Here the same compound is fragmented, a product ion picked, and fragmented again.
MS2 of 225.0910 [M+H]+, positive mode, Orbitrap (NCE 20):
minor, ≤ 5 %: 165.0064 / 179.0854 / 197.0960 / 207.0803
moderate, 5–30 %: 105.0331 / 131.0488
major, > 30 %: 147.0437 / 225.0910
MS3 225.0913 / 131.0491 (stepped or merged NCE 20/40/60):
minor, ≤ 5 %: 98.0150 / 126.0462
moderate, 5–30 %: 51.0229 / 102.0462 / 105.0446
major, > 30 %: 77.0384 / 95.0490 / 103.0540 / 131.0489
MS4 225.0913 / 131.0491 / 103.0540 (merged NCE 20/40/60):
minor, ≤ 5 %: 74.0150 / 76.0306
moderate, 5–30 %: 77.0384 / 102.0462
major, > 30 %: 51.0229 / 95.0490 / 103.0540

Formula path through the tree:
C15H13O2+, minus C6H6O gives C9H7O+, minus CO gives C8H7+
{"formula": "C15H12O2", "name": "4-Hydroxychalcone", "smiles": "O=C(C=Cc1ccc(O)cc1)c1ccccc1"}
